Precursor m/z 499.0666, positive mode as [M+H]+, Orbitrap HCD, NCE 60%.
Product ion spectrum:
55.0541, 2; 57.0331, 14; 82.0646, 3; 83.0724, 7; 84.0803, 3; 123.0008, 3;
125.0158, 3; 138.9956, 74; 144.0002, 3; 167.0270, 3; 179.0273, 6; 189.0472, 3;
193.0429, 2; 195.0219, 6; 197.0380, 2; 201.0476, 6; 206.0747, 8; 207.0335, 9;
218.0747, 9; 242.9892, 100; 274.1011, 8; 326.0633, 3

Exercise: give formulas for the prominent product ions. 242.9892 C8H7N2O3S2+, 179.0273 C8H7N2OS+, 83.0724 C5H9N+, 82.0646 C5H8N+, 57.0331 C3H5O+. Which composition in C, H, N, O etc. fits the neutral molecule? C20H20ClFN4O4S2. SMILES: CCc1nc(-c2csc(S(=O)(=O)N3CCCC(C(=O)Nc4ccc(F)c(Cl)c4)C3)c2)no1.
